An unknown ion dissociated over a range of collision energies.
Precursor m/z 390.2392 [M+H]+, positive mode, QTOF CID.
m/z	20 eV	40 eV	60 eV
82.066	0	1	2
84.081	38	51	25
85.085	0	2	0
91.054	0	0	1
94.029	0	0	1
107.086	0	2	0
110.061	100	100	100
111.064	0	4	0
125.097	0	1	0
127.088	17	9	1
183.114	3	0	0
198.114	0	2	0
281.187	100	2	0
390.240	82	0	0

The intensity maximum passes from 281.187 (C15H25N2O3+) at low energy to 110.061 (C6H8NO+) at high energy.
formula: C21H31N3O4
smiles: Cc1cnccc1OC1CCN(C(=O)NC2CCOC3(CCOCC3)C2)CC1
